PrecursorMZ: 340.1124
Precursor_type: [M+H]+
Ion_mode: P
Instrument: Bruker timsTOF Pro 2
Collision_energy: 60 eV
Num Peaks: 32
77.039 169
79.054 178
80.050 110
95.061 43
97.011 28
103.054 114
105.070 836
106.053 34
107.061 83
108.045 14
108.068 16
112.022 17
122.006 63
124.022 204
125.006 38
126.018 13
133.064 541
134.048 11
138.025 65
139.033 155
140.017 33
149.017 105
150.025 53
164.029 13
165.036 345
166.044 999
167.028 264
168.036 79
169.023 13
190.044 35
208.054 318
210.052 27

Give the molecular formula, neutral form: C18H17N3O2S. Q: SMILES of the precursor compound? CC(=O)Nc1ccc2nc(NC(=O)Cc3ccc(C)cc3)sc2c1.
